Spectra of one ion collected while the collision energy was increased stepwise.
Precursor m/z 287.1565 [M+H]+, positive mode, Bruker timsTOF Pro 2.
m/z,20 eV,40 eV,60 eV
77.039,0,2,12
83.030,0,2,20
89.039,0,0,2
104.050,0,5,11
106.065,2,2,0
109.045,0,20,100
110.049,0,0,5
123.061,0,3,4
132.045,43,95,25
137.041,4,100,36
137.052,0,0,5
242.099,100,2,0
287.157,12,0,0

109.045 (C7H6F+) becomes the base peak at high energy, while 242.099 (C15H13FNO+) holds that role at low energy.
1. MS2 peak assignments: 242.099 C15H13FNO+; 137.041 C8H6FO+; 132.045 C8H6NO+; 109.045 C7H6F+; 77.039 C6H5+
2. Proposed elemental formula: C17H19FN2O
3. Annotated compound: N-{2-[(ethylamino)methyl]phenyl}-4-fluoro-3-methylbenzamide
4. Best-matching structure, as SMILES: CCNCc1ccccc1NC(=O)c1ccc(F)c(C)c1
